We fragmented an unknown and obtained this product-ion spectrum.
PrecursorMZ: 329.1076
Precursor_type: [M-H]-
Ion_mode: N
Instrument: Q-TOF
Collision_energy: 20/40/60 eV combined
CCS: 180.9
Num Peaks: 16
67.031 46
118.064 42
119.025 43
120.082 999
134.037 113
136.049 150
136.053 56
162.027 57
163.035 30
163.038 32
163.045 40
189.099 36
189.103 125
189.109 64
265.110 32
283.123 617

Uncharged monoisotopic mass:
330.1150
Best-matching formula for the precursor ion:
C16H17N4O2S-
Which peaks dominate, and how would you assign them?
283.123 C15H15N4O2-, 265.110 C15H13N4O-, 189.103 C11H13N2O-, 134.037 C6H4N3O-, 120.082 C8H10N-, 119.025 C6H3N2O-, 67.031 C3H3N2-
Which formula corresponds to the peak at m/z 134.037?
C6H4N3O-
Neutral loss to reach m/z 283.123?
CH2S
What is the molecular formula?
C16H18N4O2S
RDB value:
10
Functional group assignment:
amide, thioether, benzene ring, pyrazole
Please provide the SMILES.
Cc1ccc(NC(=O)C2CSCN2C(=O)c2cc[nH]n2)cc1C
